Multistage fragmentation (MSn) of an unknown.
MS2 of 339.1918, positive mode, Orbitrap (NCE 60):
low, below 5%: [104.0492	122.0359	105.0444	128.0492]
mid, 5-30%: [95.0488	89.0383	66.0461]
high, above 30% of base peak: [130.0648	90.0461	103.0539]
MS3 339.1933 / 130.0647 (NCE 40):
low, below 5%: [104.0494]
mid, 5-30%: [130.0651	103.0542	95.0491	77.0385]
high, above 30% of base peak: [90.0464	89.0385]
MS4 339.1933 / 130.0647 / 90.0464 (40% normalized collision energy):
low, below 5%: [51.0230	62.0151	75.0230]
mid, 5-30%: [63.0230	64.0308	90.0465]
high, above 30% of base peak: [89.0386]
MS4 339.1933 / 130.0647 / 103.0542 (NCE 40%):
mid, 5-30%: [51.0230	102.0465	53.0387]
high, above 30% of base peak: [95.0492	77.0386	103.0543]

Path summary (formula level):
C18H23N6O+, minus C9H15N5O gives C9H8N+, minus C2H2N gives C7H6+
C18H23N6O+, minus C9H15N5O gives C9H8N+, minus CHN gives C8H7+
{"adduct": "[M+H]+", "formula": "C18H22N6O", "smiles": "OC1CC(Cn2cccn2)CC1NCc1ccc(-n2ccnn2)cc1"}
